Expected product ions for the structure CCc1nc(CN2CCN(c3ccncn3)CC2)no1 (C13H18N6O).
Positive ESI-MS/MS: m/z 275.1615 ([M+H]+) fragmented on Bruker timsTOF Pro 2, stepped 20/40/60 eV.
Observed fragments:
| m/z | rel. int. |
|---|---|
| 79.030 | 11 |
| 80.037 | 4 |
| 81.045 | 7 |
| 82.066 | 9 |
| 95.061 | 27 |
| 96.058 | 6 |
| 107.061 | 6 |
| 108.056 | 16 |
| 120.056 | 11 |
| 122.072 | 80 |
| 134.072 | 5 |
| 146.072 | 4 |
| 148.088 | 98 |
| 161.083 | 4 |
| 177.114 | 86 |
| 275.162 | 100 |
CCS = 170.8
